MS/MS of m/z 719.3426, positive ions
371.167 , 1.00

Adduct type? [2M+Na]+
Determine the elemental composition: C15H23F3N4O2
Elemental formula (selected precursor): C30H46F6N8NaO4+
Instrument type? Bruker timsTOF Pro 2
Collision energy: 20 eV
Collision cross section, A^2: 239.7
